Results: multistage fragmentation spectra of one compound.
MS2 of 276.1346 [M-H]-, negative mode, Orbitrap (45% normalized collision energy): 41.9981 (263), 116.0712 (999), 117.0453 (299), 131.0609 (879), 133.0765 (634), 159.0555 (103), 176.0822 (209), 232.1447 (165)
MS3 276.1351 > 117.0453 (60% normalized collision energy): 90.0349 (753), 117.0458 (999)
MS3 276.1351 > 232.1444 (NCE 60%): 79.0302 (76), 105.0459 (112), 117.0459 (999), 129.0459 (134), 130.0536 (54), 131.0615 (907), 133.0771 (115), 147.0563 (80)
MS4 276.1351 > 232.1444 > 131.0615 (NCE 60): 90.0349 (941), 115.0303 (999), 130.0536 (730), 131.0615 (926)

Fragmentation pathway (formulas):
C14H18N3O3- -(C7H13NO3)-> C7H5N2-
C14H18N3O3- -(CO2)-> C13H18N3O- -(C5H11NO)-> C8H7N2-
Q: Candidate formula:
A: C14H19N3O3
Q: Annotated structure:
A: O=C(O)CCCCNC(=O)C1CCc2ncncc2C1
